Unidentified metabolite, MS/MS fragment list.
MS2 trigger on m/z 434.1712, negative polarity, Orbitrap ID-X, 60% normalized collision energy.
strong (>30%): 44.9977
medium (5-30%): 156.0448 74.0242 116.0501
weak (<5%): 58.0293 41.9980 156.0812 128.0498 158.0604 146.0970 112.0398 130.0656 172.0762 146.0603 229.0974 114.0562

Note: [M+HCOO]- assumed; M = 434.1712 - 44.9982 = 389.1730 Da.
Mass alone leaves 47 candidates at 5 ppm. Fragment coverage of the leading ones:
C17H24N7O2P +0.2 ppm, 99%
C18H24ClN7O -0.2 ppm, 99%
C23H23N3O3 -2.4 ppm, 99%
Tied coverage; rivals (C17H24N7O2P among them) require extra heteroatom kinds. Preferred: C23H23N3O3, -2.4 ppm, RDBE 14.
Main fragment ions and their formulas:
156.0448 C10H6NO-, loss of C14H18N2O4
116.0501 C8H6N-, loss of C16H18N2O5
74.0242 C2H4NO2-, loss of C22H20N2O3
58.0293 C2H4NO-, loss of C22H20N2O4
41.9980 CNO-, loss of C23H24N2O4; cyanate
Structure: O=C1COCC(CC2CN(C(=O)Cn3ccc4ccccc43)c3ccccc32)N1 (C23H23N3O3).
